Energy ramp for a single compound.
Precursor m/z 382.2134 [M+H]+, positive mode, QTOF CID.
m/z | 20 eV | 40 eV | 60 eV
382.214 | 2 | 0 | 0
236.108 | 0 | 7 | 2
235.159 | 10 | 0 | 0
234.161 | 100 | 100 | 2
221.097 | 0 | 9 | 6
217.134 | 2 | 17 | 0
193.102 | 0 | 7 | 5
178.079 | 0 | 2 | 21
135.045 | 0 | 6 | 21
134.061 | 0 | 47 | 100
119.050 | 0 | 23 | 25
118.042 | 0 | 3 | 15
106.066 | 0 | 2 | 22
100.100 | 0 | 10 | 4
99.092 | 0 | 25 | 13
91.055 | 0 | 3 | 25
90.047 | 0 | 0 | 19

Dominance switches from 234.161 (C13H20N3O+) to 134.061 (C8H8NO+) across the collision energy range.
{"fragments": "234.161 C13H20N3O+, 217.134 C13H17N2O+, 135.045 C8H7O2+, 134.061 C8H8NO+, 119.050 C8H7O+, 106.066 C7H8N+, 99.092 C5H11N2+, 91.055 C7H7+", "formula": "C22H27N3O3", "smiles": "CN1CCN(Cc2cccc(C(=O)NC(C)(C(=O)O)c3ccccc3)c2)CC1"}
